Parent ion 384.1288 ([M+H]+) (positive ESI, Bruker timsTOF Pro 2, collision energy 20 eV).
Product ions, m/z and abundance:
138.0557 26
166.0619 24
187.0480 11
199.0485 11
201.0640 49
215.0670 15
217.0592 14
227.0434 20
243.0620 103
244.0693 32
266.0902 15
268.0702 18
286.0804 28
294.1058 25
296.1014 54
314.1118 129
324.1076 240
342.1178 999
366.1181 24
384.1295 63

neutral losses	C2H2O (ketene) to 342.1178
formula	C16H16F3N5O3
name	N-[2-acetamido-5-(trifluoromethyl)phenyl]-1-(oxolan-3-yl)-1H-1,2,3-triazole-4-carboxamide
smiles	CC(=O)Nc1ccc(C(F)(F)F)cc1NC(=O)c1cn(C2CCOC2)nn1
